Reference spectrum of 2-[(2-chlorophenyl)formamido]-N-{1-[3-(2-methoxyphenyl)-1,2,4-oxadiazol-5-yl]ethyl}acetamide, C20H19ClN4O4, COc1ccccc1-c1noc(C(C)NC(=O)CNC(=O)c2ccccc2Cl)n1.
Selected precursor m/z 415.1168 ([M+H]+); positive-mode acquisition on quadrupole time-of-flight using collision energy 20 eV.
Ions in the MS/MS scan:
138.9948=6 "C7H4ClO+"
149.0713=6 "C8H9N2O+"
168.0213=9 "C8H7ClNO+"
177.0658=2 "C9H9N2O2+"
196.0165=100 "C9H7ClNO2+"
203.0813=3 "C11H11N2O2+"
220.1084=25 "C11H14N3O2+"
239.0583=3 "C11H12ClN2O2+"
267.0535=8
415.1175=5 "C20H20ClN4O4+"
CCS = 187.8
